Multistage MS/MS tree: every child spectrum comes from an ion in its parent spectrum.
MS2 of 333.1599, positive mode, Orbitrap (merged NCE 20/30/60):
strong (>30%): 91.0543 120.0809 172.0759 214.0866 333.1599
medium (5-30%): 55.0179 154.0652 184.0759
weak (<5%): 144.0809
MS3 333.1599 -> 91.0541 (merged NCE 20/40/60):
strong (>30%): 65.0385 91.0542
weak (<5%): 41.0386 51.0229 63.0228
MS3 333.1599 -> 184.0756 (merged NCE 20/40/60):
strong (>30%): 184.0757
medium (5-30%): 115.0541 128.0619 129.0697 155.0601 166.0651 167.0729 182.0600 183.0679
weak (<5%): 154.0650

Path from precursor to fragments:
C21H21N2O2+ -(C14H14N2O2)-> C7H7+
C21H21N2O2+ -(C9H11NO)-> C12H10NO+
What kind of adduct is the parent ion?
[M+H]+
So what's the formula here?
C21H20N2O2
Identify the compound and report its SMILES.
CC(=O)Nc1cccc2ccc3c(c12)CN(Cc1ccccc1)CO3
Can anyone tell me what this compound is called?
N-(2-benzyl-2,3-dihydro-1H-naphtho[1,2-e][1,3]oxazin-10-yl)acetamide
